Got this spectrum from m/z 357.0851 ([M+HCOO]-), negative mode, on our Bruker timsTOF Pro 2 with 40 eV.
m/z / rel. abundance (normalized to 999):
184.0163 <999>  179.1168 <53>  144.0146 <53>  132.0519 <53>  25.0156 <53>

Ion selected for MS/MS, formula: C15H18ClN2O6-. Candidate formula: C14H17ClN2O4. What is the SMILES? COc1cc(C(=O)N2CC(OC)CC2C(N)=O)ccc1Cl. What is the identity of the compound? (2S,4S)-1-(4-chloro-3-methoxybenzoyl)-4-methoxypyrrolidine-2-carboxamide.
